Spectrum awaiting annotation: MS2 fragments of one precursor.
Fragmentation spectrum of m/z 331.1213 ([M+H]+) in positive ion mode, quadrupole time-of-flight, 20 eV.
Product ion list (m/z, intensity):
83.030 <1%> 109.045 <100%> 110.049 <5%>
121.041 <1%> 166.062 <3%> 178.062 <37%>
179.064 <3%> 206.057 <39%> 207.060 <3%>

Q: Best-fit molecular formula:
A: C16H15FN4O3
Q: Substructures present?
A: amide; nitrile; benzene ring; pyrimidine; aryl fluoride
Q: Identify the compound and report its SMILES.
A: Cc1c(C#N)c(=O)n(CC(=O)NCc2ccc(F)cc2)c(=O)n1C
Q: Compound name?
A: 2-(5-cyano-3,4-dimethyl-2,6-dioxo-1,2,3,6-tetrahydropyrimidin-1-yl)-N-[(4-fluorophenyl)methyl]acetamide
